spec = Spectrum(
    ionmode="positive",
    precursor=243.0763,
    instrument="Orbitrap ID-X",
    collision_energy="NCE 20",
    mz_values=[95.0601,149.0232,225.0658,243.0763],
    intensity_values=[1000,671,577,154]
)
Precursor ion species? [M+H]+
Formula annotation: C13H10N2O3
Assign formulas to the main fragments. 225.0658 C13H9N2O2+, 149.0232 C8H5O3+, 95.0601 C5H7N2+
Annotated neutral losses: H2O (water) to 225.0658
What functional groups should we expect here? carboxylic acid; amide; benzene ring; pyridine
Structure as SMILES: c1(C(=O)O)ccccc1C(=O)Nc1ccccn1
